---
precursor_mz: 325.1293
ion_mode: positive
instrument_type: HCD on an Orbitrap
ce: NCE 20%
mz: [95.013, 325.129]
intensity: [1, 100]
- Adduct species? [M+H]+
- Uncharged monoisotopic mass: 324.1222
- Formula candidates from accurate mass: C13H21FO8 (-0.1 ppm), C17H16N4O3 (-0.7 ppm), C12H19F3N4OS (-3.5 ppm); 26 CHNOPSFCl formulas within 5 ppm
- Formula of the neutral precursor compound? C17H16N4O3
- What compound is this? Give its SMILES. O=C(c1ccco1)N1CCCC(c2nc(-c3ccncc3)no2)C1
